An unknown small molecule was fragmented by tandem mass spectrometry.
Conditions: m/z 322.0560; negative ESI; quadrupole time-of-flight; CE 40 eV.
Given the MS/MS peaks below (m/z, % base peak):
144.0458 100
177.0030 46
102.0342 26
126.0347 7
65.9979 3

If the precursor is [M-H]-, then M = 322.0560 + 1.0073 = 323.0633 Da.
Accurate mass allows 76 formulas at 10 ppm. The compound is C13H8F3N5O2 (+0.8 ppm, 11 rings plus double bonds).
Product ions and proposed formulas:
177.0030 C4F3N4O-, loss of C9H7NO
144.0458 C9H6NO-, loss of C4HF3N4O
126.0347 C9H4N-, loss of C4H3F3N4O2
Fragments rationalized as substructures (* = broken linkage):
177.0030 *C(=O)Nc1nnc(C(F)(F)F)[nH]1
144.0458 *c1cc(-c2ccccc2)on1
Best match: O=C(Nc1nnc(C(F)(F)F)[nH]1)c1cc(-c2ccccc2)on1 [C13H8F3N5O2]
